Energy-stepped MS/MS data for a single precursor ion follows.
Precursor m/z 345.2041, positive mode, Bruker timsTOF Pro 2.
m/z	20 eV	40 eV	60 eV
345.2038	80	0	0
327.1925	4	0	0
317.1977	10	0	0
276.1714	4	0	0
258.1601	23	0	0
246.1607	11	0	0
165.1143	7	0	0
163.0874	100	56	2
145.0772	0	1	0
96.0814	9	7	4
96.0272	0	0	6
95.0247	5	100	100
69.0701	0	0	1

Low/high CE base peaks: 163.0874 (C9H11N2O+) / 95.0247 (C4H3N2O+).
{"adduct": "[M+H]+", "fragments": "258.1601 C15H20N3O+; 246.1607 C14H20N3O+; 163.0874 C9H11N2O+; 95.0247 C4H3N2O+", "formula": "C17H24N6O2", "smiles": "O=C(c1ccn(C2CCCC2)n1)N1CCCC(O)(Cn2ccnn2)C1"}
